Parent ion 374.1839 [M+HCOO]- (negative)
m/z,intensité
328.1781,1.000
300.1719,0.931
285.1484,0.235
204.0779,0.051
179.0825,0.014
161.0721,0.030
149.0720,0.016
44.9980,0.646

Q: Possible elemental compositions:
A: C17H23N5O2 (+1.6 ppm), C13H28FNO7 (+2.2 ppm), C16H28ClN3O2 (-4.0 ppm), C12H24ClN9 (+4.2 ppm); 12 CHNOPSFCl formulas within 5 ppm
Q: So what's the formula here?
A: C17H23N5O2
Q: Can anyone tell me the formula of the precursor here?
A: C18H24N5O4-
Q: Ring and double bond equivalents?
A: 9
Q: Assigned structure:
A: COc1ccc(-c2cn(CC(=O)NC3CCCCCC3)nn2)cn1
Q: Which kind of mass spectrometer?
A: Orbitrap ID-X
Q: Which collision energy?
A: 20% (normalized)
